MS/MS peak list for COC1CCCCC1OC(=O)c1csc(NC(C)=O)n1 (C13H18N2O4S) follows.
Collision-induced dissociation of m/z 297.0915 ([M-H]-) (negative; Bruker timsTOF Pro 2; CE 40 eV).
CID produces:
65.015 3
70.984 41
81.976 6
82.030 5
83.025 21
96.987 100
97.995 4
99.004 4
107.025 23
113.989 2
114.996 3
124.981 24
140.004 11
140.989 15
141.012 62
141.983 4
183.994 7
254.073 33
255.081 43
297.091 22
Ion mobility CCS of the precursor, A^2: 175.5
